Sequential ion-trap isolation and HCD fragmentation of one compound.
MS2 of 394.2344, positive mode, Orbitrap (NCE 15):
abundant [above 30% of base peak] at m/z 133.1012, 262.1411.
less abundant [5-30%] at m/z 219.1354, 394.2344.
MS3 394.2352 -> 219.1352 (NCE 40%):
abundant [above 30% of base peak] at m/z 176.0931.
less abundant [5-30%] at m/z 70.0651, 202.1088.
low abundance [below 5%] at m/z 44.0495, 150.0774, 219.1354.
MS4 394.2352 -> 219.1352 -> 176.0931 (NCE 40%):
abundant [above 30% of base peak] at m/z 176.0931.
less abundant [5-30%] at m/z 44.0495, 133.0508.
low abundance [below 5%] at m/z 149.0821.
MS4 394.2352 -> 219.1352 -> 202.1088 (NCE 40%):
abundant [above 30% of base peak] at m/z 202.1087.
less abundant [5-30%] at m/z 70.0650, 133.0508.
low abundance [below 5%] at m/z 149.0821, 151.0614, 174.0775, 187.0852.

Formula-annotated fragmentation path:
C21H28N7O+ -(C11H13NO)-> C10H15N6+ -(C2H5N)-> C8H10N5+
C21H28N7O+ -(C11H13NO)-> C10H15N6+ -(H3N)-> C10H12N5+
adduct	[M+H]+
formula	C21H27N7O
smiles	Cc1cc(C)cc(C(C)NC(=O)N2CCN(c3ncnc4c3cnn4C)CC2)c1
